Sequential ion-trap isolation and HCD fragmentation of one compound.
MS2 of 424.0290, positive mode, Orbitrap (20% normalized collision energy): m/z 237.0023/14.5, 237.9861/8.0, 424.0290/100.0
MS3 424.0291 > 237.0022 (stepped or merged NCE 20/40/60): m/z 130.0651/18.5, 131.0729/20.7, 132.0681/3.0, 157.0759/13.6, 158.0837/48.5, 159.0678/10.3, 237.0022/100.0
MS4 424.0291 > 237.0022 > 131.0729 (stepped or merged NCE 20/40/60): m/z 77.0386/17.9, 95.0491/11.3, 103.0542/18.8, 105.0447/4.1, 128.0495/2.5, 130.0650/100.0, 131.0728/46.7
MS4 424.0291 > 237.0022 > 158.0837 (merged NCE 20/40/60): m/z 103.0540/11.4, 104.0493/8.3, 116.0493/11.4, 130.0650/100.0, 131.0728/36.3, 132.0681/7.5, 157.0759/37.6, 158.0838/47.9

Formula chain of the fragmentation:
C20H15BrN3O3+ -(C10H5NO3)-> C10H10BrN2+ -(Br)-> C10H10N2+
Q: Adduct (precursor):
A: [M+H]+
Q: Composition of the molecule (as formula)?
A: C20H14BrN3O3
Q: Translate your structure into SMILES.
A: c1ccc2c(c1)C(=O)N(CC(=O)Nc1cc(C)nc3ccc(Br)cc13)C2=O
